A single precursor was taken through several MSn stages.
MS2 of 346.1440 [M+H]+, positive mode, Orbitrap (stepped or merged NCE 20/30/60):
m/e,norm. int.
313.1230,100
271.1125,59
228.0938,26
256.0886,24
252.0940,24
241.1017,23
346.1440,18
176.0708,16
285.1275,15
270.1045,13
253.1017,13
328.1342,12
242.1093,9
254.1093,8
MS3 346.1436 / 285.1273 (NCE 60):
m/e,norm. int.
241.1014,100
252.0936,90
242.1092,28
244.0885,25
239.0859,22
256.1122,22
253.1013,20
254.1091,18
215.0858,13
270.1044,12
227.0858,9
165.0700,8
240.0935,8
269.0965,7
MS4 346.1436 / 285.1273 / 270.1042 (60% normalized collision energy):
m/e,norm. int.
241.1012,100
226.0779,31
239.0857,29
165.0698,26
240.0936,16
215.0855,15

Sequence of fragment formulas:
C22H20NO3+, minus CH3NO2 gives C21H17O+, minus CH3 gives C20H14O+
Formula	C22H19NO3
Smiles	COc1ccc(C=CC(=O)NO)c(-c2ccc(-c3ccccc3)cc2)c1
Name	HDAC8-IN-1
